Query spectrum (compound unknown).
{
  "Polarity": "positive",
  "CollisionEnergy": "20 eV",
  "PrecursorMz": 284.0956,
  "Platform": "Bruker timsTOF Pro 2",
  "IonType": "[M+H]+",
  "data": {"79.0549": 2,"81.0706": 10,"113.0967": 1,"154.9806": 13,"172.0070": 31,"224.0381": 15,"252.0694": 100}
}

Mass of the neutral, [M+H]+ basis: 284.0956 - 1.0073 = 283.0883 Da
Formula: C13H17NO4S, +1.7 ppm, RDBE 6 (one of 26 candidates at 10 ppm).
Fragment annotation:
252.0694 C12H14NO3S+, loss of methanol (CH4O)
224.0381 C10H10NO3S+, loss of C3H8O
172.0070 C6H6NO3S+, loss of C7H12O
154.9806 C6H3O3S+, loss of C7H15NO
81.0706 C6H9+, loss of C7H9NO4S
Fragment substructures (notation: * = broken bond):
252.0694 *CCC1(NC(=O)c2ccc(C(=O)O)s2)CCC1
224.0381 *C1(NC(=O)c2ccc(C(=O)O)s2)CCC1
172.0070 *NC(=O)c1ccc(C(=O)O)s1
154.9806 *C(=O)c1ccc(C(=O)O)s1
Pretty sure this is COCCC1(NC(=O)c2ccc(C(=O)O)s2)CCC1 - formula checks out as C13H17NO4S.
